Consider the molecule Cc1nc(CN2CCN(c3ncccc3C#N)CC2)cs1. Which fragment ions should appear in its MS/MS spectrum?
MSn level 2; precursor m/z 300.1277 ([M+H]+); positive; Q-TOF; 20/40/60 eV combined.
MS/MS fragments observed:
big peaks [above 30% of base peak] at m/z 112.0224 [C5H6NS+], 300.1282 [C15H18N5S+].
mid-size peaks [5-30%] at m/z 70.9961, 146.0721 [C8H8N3+], 187.0985 [C10H11N4+].
small peaks [below 5%] at m/z 158.0722 [C9H8N3+], 172.0875 [C10H10N3+], 257.0861 [C13H13N4S+].
CCS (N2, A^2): 172.8
